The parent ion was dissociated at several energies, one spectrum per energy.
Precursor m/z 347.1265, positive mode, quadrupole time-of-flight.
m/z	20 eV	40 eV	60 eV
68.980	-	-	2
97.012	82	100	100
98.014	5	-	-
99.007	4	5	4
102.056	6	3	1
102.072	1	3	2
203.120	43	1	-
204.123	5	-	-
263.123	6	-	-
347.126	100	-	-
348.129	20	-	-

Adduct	[M+H]+
Fragments	203.120 C9H16FN2O2+
Formula	C15H23FN2O2S2
Smiles	S(C)CCC(O)C(=O)NCC1CC(F)CN1Cc1cccs1
Name	N-{[(2S,4S)-4-fluoro-1-[(thiophen-2-yl)methyl]pyrrolidin-2-yl]methyl}-2-hydroxy-4-(methylsulfanyl)butanamide
